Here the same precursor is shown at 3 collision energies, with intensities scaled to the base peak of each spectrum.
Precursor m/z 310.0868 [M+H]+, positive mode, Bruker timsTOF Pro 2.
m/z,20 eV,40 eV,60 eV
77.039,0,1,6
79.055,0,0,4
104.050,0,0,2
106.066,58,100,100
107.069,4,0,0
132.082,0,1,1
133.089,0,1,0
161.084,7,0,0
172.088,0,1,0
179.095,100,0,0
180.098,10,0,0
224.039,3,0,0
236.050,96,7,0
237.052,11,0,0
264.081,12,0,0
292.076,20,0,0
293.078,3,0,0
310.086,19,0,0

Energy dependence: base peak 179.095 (C10H13NO2+) at low CE -> 106.066 (C7H8N+) at high CE.
{"fragments": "292.076 C13H14N3O3S+, 264.081 C12H14N3O2S+, 236.050 C10H10N3O2S+, 179.095 C10H13NO2+, 106.066 C7H8N+", "formula": "C13H15N3O4S", "smiles": "c1(CC(C)C(=O)O)ccc(NS(=O)(=O)c2c[nH]cn2)cc1"}
